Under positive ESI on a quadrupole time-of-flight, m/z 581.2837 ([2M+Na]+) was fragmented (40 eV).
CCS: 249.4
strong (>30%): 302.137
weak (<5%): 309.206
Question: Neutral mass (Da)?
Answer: 279.1471
Question: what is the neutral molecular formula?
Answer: C15H21NO4
Question: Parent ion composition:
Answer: C30H42N2NaO8+
